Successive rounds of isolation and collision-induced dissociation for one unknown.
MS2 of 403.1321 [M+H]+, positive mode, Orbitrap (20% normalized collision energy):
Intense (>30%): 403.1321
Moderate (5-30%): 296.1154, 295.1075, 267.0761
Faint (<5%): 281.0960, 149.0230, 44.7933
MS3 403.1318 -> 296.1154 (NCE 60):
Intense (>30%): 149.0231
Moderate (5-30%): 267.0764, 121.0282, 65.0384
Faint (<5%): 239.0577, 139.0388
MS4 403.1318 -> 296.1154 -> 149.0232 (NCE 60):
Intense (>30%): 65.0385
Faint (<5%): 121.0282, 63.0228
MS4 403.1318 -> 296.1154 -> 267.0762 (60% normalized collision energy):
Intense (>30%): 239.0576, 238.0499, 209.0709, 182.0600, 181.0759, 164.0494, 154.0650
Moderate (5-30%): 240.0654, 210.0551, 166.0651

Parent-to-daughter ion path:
C20H23N2O5S+ -(C3H7O2S)-> C17H16N2O3+ -(C9H11N2)-> C8H5O3+
C20H23N2O5S+ -(C3H7O2S)-> C17H16N2O3+ -(C2H5)-> C15H11N2O3+
formula	C20H22N2O5S
smiles	CCCS(=O)(=O)N1CCCc2ccc(NC(=O)c3ccc4c(c3)OCO4)cc21
